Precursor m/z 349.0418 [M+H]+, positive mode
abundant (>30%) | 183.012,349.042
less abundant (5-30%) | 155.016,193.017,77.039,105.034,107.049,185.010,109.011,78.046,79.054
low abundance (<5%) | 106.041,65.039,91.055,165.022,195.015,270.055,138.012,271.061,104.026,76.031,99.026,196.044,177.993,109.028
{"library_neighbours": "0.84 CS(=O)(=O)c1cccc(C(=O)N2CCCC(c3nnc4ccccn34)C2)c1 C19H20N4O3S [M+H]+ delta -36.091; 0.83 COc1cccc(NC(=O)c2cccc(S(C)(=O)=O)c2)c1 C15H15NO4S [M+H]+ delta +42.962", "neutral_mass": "348.0335", "formula": "C16H13ClN2O3S", "fragments": "193.017 C9H6ClN2O+; 183.012 C8H7O3S+; 155.016 C7H7O2S+; 105.034 C7H5O+; 77.039 C6H5+", "diagnostic_ions": "105.034 = benzoyl, 77.039 = phenyl", "smiles": "CN(C(=O)c1cccc(S(C)(=O)=O)c1)c1cc(Cl)ccc1C#N", "instrument": "Bruker timsTOF Pro 2", "collision_energy": "20/40/60 eV combined", "ccs": "174.6"}
